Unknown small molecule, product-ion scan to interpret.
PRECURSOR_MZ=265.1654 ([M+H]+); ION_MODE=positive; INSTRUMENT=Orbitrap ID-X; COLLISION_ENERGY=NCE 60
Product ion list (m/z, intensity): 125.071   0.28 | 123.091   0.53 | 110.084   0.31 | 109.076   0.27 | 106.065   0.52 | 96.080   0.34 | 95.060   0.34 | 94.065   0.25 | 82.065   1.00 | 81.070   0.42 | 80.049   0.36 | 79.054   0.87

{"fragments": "123.091 C7H11N2+; 82.065 C5H8N+; 79.054 C6H7+", "formula": "C13H20N4O2", "groups": "urea, piperidine", "smiles": "Cc1nc(CC2CCN(C(=O)NC3CC3)CC2)no1"}
